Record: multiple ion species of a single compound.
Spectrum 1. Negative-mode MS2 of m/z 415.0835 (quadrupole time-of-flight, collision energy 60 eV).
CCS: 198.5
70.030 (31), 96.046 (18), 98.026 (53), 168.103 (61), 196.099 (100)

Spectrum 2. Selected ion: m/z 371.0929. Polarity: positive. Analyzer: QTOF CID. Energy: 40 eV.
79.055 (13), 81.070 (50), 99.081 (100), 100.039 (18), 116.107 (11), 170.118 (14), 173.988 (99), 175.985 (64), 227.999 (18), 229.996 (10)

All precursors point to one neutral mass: 370.0853 from 415.0835 as [M+HCOO]-, 370.0856 from 371.0929 as [M+H]+.
Elemental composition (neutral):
C17H20Cl2N2O3
Fragment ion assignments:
from the [M+HCOO]- precursor, 196.099 C10H14NO3-; 168.103 C9H14NO2-; 98.026 C4H4NO2-; 96.046 C5H6NO-; 70.030 C3H4NO-
Annotated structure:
CC(NC(=O)C1CC(=O)N(c2cc(Cl)cc(Cl)c2)C1)C1CCCO1
